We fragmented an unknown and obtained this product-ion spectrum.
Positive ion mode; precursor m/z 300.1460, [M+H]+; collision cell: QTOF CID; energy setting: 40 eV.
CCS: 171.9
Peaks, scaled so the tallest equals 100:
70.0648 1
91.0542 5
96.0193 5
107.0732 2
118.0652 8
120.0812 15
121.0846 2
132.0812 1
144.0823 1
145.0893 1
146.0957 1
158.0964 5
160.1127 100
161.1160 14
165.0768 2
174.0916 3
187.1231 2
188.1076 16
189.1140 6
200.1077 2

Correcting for [M+H]+, the parent compound comes out at 300.1460 - 1.0073 = 299.1387 Da.
Elemental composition C15H17N5O2 (+1.7 ppm, RDBE 10), picked from 26 formulas within 10 ppm.
Interpretation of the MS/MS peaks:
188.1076 C12H14NO+, loss of C3H4N4O
160.1127 C11H14N+, loss of C4H4N4O2
158.0964 C11H12N+, loss of C4H6N4O2
120.0812 C8H10N+, loss of C7H8N4O2
118.0652 C8H8N+, loss of C7H10N4O2
96.0193 C3H2N3O+, loss of C12H16N2O
91.0542 C7H7+, loss of C8H11N5O2
Fragment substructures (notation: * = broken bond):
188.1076 *C1CCCN(c2ccc(C)cc2)C1=O
120.0812 *CN(*)c1ccc(C)cc1
118.0652 *CN(*)c1ccc(C)cc1
96.0193 *C(=O)c1c[nH]nn1
The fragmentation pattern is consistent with C1(=O)C(NC(=O)c2c[nH]nn2)CCCN1c1ccc(C)cc1, formula C15H17N5O2.
